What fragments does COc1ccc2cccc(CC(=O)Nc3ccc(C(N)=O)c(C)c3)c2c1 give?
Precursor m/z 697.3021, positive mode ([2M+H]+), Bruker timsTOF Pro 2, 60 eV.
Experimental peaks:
171.081 / 1000 "C12H11O+", 151.087 / 809 "C8H11N2O+", 134.060 / 366 "C8H8NO+"
108.081 / 112 "C7H10N+", 332.129 / 73 "C21H18NO3+", 199.075 / 31 "C13H11O2+"
Ion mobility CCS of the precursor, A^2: 250.1
